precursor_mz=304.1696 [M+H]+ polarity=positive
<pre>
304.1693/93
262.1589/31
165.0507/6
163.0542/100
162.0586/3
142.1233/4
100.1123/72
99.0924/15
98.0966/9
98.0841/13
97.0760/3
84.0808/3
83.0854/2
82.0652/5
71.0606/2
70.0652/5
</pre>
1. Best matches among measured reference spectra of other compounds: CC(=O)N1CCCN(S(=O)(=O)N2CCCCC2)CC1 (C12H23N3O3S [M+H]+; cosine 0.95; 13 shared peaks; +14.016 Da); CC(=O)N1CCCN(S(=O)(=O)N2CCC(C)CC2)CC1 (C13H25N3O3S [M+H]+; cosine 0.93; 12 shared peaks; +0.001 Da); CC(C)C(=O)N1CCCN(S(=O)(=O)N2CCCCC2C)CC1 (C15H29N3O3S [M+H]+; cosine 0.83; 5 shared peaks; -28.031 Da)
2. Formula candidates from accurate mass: C13H25N3O3S (+2.2 ppm), C13H22FN3O4 (+9.5 ppm), C8H23F2N7OS (-9.8 ppm); 19 CHNOPSFCl formulas within 10 ppm
3. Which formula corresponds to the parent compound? C13H25N3O3S
4. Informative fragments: 84.0808 = tetrahydropyridinium (piperidine type)
5. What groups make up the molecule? amide; sulfonamide; piperidine
6. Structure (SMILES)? CC(=O)N1CCCN(S(=O)(=O)N2CCCC(C)C2)CC1
7. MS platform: Bruker timsTOF Pro 2
8. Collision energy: 20/40/60 eV combined
9. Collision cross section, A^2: 166.0
